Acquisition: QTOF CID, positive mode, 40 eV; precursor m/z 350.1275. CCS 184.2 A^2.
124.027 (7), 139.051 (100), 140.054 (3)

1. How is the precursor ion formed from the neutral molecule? [M+H]+
2. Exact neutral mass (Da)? 349.1193
3. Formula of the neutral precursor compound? C17H20ClN3O3
4. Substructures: amide; alcohol; methoxy; benzene ring; pyrrolidine; pyrazole; aryl chloride
5. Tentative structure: COc1cc(C(=O)N2CC(CO)C(c3ccc(Cl)cc3)C2)nn1C
